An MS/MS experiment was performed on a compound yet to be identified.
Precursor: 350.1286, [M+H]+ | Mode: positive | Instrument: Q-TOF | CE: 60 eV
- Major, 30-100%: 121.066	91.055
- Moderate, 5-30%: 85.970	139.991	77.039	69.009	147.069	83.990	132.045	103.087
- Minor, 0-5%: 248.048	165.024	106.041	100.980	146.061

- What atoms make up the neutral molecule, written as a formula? C15H19N5O3S
- Proposed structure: c1c(Cc2nnc(NC(=O)NCC(=O)NCC)s2)cccc1OC
